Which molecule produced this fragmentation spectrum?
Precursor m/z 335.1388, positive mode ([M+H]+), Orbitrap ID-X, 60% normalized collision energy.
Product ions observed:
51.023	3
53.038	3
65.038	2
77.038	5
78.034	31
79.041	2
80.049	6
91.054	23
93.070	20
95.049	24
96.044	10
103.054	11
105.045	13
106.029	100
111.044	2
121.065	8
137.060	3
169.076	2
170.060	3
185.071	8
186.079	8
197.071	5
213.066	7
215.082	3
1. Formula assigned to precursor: C20H19N2O3+
2. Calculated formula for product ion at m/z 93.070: C7H9+
3. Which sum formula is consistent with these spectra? C20H18N2O3
4. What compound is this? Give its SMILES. O=C(Nc1cccc(OCCOc2ccccc2)c1)c1cccnc1
